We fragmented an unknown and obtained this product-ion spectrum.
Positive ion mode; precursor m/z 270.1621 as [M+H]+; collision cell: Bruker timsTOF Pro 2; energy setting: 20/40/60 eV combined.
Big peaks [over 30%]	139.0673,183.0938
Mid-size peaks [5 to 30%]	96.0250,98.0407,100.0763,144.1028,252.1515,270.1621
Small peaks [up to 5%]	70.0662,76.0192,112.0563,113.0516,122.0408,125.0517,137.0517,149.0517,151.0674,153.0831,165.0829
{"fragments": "252.1515 C13H19FN3O+, 183.0938 C9H12FN2O+, 144.1028 C7H14NO2+, 139.0673 C7H8FN2+, 137.0517 C7H6FN2+, 100.0763 C5H10NO+, 98.0407 C5H5FN+, 96.0250 C5H3FN+", "formula": "C13H20FN3O2", "rdbe": "5", "smiles": "CN(CC(O)CN1CCOCC1)c1ccc(F)cn1"}
